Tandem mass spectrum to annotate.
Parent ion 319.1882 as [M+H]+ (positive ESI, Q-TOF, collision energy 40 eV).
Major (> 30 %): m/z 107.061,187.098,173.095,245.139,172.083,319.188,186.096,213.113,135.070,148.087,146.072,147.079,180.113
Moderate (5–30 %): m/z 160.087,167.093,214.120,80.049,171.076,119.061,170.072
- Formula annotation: C15H22N6O2
- Structure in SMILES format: CCOCc1nc(C)cc(N2CC(OC)C(c3c[nH]nn3)C2)n1
